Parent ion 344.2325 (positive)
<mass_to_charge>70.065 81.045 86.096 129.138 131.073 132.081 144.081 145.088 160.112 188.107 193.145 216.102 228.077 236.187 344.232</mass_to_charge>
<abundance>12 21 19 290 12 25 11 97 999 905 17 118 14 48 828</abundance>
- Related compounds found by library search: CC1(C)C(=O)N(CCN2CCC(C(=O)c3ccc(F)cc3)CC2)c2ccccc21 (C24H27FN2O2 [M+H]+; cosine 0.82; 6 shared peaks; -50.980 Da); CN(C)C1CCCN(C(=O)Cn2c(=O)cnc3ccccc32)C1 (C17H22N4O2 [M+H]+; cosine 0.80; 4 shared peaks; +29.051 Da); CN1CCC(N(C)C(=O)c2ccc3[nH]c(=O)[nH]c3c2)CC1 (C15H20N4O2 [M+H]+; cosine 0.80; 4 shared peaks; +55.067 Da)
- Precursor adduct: [M+H]+
- Possible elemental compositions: C15H30ClN7 (+0.3 ppm), C17H33ClF3N (-0.4 ppm), C20H29N3O2 (-2.2 ppm), C15H32F3N3S (-4.9 ppm), C18H28F3N3 (+4.9 ppm); 11 CHNOPSFCl formulas within 5 ppm
- Based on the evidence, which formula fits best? C20H29N3O2
- Fragmentation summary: 216.102 C13H14NO2+, 188.107 C12H14NO+, 160.112 C11H14N+, 145.088 C10H11N+, 129.138 C7H17N2+
- Compound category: Carboxylic acids and derivatives / Amino acids, peptides, and analogues
- Which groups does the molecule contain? amide; lactam; tertiary amine; benzene ring; piperazine
- 2D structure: CCCN1CCN(C(=O)CN2C(=O)C(C)(C)c3cc(C)ccc32)CC1
- Title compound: 3,3,5-TRIMETHYL-1-[2-OXO-2-(4-PROPYLPIPERAZIN-1-YL)ETHYL]-2,3-DIHYDRO-1H-INDOL-2-ONE
- Which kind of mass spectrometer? Orbitrap ID-X
- Collision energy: stepped or merged NCE 20/30/45/60
